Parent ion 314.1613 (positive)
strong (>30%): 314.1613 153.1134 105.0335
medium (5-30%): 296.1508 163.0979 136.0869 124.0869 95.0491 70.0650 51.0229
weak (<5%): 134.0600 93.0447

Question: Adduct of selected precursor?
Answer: [M+H]+
Question: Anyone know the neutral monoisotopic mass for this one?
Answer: 313.1539
Question: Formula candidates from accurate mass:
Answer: C16H19N5O2 (+0.5 ppm), C11H22F3N5S (-2.5 ppm), C10H25Cl2N7 (-2.6 ppm); 13 CHNOPSFCl formulas within 5 ppm
Question: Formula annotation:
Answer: C16H19N5O2
Question: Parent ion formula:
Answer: C16H20N5O2+
Question: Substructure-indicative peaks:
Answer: 105.0335 = benzoyl
Question: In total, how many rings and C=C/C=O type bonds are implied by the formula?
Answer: 10
Question: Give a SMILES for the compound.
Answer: CN(C)c1ccnc(CNC(=O)CNC(=O)c2ccccc2)n1
Question: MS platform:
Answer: Orbitrap ID-X, MSn scans merged into one pseudo-MS2
Question: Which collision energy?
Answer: stepped or merged NCE 20/30/40/60
